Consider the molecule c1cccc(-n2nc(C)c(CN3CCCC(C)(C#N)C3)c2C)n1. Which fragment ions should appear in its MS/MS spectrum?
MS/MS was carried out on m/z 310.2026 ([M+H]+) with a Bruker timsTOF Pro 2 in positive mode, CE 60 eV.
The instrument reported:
+++ over 30% at m/z 186.103 [C11H12N3+] / 170.074 [C10H8N3+] / 169.076 [C11H9N2+] / 168.069 [C11H8N2+] / 159.093 [C10H11N2+] / 145.077 [C9H9N2+] / 78.035 [C5H4N+].
++ 5 to 30% at m/z 184.088 [C11H10N3+] / 144.069 [C9H8N2+] / 143.061 [C9H7N2+] / 142.066 / 137.108 [C8H13N2+] / 130.066 / 119.061 [C7H7N2+] / 118.065 [C8H8N+] / 117.058 / 108.069 [C6H8N2+] / 105.045 [C6H5N2+] / 93.058 [C6H7N+].
Collision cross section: 174.2
